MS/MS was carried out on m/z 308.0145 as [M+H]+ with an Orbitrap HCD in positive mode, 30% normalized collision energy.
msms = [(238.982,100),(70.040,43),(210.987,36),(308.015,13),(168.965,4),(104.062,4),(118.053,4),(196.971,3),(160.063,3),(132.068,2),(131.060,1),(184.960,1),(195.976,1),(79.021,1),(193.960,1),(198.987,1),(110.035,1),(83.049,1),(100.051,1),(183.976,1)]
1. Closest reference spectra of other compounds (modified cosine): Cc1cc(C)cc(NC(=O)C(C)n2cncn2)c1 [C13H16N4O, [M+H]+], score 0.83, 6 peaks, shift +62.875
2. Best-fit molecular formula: C11H10BrN5O
3. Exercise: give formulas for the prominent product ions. 238.982 C9H8BrN2O+; 210.987 C8H8BrN2+; 70.040 C2H4N3+
4. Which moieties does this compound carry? amide; benzene ring; aryl bromide
5. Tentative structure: O=C(Cn1cncn1)NN=Cc1cccc(Br)c1
